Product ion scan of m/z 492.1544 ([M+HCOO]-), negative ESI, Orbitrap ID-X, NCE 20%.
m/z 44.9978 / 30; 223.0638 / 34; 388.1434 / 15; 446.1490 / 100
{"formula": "C22H26ClN3O5", "fragments": "446.1490 C22H25ClN3O5-, 388.1434 C20H23ClN3O3-, 223.0638 C11H12ClN2O-", "neutral_losses": "CH2O2 (formic acid from the adduct) to 446.1490", "smiles": "COc1cc(NC(=O)Cn2c3ccc(Cl)cc3c(=O)n2C(C)(C)C)cc(OC)c1OC"}
